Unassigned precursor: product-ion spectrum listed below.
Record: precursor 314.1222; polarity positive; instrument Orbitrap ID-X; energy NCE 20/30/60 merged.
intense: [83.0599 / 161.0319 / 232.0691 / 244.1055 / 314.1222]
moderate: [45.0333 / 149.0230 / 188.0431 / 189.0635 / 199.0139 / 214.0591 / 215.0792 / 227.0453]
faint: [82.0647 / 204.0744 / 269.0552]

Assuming [M+H]+, what neutral mass results? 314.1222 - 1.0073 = 313.1149 Da.
Filtering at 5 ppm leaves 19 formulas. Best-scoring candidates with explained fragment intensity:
C13H14F3N5O -0.4 ppm, 94%
C9H20ClN5O5 -1.2 ppm, 94%
C8H20FN7OS2 -1.8 ppm, 94%
Fragment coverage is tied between C13H14F3N5O and C9H20ClN5O5; the assignment is C13H14F3N5O (-0.4 ppm, RDBE 8).
Explained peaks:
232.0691 C9H9F3N3O+, loss of C4H6N2
214.0591 C9H7F3N3+, loss of C4H8N2O
188.0431 C7H5F3N3+, loss of C6H10N2O
161.0319 C6H4F3N2+, loss of C7H11N3O
83.0599 C4H7N2+, loss of C9H8F3N3O
Best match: n1(CCNC(=O)c2cc(C(F)(F)F)nc(C)n2)ccnc1C [C13H14F3N5O]
